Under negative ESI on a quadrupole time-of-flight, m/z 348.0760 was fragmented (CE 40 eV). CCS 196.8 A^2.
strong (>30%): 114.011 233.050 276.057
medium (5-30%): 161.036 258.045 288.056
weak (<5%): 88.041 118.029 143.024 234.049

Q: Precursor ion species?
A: [M-H]-
Q: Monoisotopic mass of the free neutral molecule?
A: 349.0829
Q: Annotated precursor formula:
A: C16H15ClN3O4-
Q: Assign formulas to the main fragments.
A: 276.057 C13H11ClN3O2-, 233.050 C12H10ClN2O-, 114.011 C5H5ClN-
Q: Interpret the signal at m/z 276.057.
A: C13H11ClN3O2-
Q: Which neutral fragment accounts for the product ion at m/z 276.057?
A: C3H4O2
Q: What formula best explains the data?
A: C16H16ClN3O4
Q: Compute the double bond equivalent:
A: 10
Q: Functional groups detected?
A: carboxylic acid; amide; benzene ring; aryl chloride
Q: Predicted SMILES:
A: C(CC(=O)O)NC(=O)c1ccc(NC(=O)c2cc(Cl)cn2C)cc1
